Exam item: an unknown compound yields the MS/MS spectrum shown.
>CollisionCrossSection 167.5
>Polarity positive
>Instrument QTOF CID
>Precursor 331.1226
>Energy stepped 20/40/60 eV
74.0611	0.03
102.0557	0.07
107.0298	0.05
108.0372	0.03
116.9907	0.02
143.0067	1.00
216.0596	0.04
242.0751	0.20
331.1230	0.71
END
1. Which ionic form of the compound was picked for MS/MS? [M+H]+
2. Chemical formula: C15H20ClFN2O3
3. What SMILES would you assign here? CN(CC(=O)O)CC1CN(Cc2ccc(Cl)c(F)c2)CCO1
